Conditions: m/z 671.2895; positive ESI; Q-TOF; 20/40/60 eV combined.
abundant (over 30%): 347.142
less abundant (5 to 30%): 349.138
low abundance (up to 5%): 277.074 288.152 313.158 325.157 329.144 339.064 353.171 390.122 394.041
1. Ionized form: [2M+Na]+
2. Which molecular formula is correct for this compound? C16H24N2O3S
